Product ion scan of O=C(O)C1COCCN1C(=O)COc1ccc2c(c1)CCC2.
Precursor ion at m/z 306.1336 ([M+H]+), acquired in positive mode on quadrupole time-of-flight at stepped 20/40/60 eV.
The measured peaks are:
91.055 70 C7H7+
115.055 74 C9H7+
116.068 39
117.071 100 C9H9+
144.066 70 C6H10NO3+
147.081 99 C10H11O+
260.129 75 C15H18NO3+
306.134 44 C16H20NO5+
Ion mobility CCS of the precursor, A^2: 175.9
